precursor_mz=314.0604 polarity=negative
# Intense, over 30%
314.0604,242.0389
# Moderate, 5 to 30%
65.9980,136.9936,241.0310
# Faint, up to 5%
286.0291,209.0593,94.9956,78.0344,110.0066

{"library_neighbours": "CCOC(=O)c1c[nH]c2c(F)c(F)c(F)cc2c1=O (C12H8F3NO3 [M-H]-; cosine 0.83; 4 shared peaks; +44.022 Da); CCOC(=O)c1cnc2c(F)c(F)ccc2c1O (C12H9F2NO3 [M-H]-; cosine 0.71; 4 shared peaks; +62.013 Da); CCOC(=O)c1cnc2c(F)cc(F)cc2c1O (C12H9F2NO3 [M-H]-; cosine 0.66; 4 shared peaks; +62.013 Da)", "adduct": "[M-H]-", "candidate_formulas": "C15H13N3O3S (-0.3 ppm), C9H12F3N3O6 (-0.5 ppm), C13H7F2N7O (-1.1 ppm), C16H6FN7 (+2.6 ppm), C8H16ClFN5O3P (+4.3 ppm); 30 CHNOPSFCl formulas within 5 ppm", "formula": "C15H13N3O3S", "fragments": "286.0291 C13H8N3O3S-, 242.0389 C12H8N3OS-", "smiles": "CCOC(=O)c1sc2nc(-c3ccncc3)[nH]c(=O)c2c1C", "instrument": "Orbitrap ID-X", "collision_energy": "stepped or merged NCE 20/45/60"}
